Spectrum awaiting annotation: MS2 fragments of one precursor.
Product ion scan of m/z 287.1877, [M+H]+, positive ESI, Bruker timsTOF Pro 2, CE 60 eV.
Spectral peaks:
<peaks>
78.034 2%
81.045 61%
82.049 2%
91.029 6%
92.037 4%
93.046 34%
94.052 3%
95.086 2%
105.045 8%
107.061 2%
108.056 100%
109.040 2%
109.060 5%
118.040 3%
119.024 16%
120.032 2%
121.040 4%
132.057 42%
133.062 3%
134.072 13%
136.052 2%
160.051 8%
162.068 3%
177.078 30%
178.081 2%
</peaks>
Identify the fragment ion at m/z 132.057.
C7H6N3+
Neutral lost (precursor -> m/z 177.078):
C8H14
Molecular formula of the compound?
C16H22N4O
Structure, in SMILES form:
Cc1nnc2ccc(C(=O)NC3C(C)CCCC3C)cn12
